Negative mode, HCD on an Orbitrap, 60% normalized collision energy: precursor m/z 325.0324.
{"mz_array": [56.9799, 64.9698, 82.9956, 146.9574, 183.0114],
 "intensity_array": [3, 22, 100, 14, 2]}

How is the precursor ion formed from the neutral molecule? [M-H]-
Q: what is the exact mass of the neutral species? 326.0395
Which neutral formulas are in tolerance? C13H14N2O4S2 (+0.5 ppm), C12H16ClFO5S (+1.8 ppm), C11H15ClO9 (-2.4 ppm), C10H15FN2O5S2 (-3.0 ppm), C10H7FN6O6 (-4.4 ppm); 50 CHNOPSFCl formulas within 5 ppm
What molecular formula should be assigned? C13H14N2O4S2
Major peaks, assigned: 146.9574 C4H3O2S2-, 82.9956 C4H3S-, 64.9698 HO2S-
What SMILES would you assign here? CC(C(=O)O)N(Cc1cccnc1)S(=O)(=O)c1ccsc1
Known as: 2-{N-[(pyridin-3-yl)methyl]thiophene-3-sulfonamido}propanoic acid
